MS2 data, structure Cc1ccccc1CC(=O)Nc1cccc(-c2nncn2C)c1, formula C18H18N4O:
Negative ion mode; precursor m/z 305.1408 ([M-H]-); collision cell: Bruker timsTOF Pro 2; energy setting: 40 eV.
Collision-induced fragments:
- High [above 30% of base peak]: 105.0708 [C8H9-], 173.0824 [C9H9N4-]
- Mid [5-30%]: 131.0492 [C9H7O-], 158.0594
- Low [below 5%]: 117.0450, 120.0837 [C8H10N-], 171.0575, 199.0611 [C10H7N4O-], 212.1040
CCS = 178.9
